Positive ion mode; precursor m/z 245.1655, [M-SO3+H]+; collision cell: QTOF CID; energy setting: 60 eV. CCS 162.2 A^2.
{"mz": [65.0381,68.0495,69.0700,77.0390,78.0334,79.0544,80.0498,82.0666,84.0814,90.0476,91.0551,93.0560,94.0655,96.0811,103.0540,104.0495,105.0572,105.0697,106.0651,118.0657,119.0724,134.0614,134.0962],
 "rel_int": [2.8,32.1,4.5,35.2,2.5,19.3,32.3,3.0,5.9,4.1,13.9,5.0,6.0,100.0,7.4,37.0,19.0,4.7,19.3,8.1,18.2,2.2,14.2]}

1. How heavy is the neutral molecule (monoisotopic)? 324.1144
2. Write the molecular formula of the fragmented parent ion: C15H21N2O+
3. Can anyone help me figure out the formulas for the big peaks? 104.0495 C7H6N+, 96.0811 C6H10N+, 77.0390 C6H5+
4. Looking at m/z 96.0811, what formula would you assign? C6H10N+
5. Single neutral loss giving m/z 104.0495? C8H15NO
6. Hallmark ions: 77.0390 = phenyl
7. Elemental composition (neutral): C15H20N2O4S
8. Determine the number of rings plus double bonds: 7
9. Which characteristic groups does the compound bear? amide, sulfonamide, benzene ring, morpholine
10. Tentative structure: Cc1ccc(S(=O)(=O)N2CCOCC2C2CC2)cc1C(N)=O
